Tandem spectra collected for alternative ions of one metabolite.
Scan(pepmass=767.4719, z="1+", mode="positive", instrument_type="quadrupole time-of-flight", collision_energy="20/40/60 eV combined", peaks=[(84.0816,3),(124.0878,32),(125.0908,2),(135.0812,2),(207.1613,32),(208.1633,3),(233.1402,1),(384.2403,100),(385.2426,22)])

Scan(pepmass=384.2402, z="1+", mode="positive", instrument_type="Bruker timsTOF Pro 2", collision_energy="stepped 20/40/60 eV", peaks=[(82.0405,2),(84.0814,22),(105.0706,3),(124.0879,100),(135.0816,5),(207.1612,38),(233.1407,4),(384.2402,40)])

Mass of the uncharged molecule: 383.2323 from 767.4719 as [2M+H]+, 383.2329 from 384.2402 as [M+H]+.
Suggest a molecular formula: C21H29N5O2
Annotate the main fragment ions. from the [M+H]+ precursor, 233.1407 C12H17N4O+, 207.1612 C11H19N4+, 135.0816 C9H11O+, 124.0879 C6H10N3+, 84.0814 C5H10N+
What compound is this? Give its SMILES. COc1cc(C)ccc1CNC(=O)N1CCCCC1c1nnc2n1CCCC2
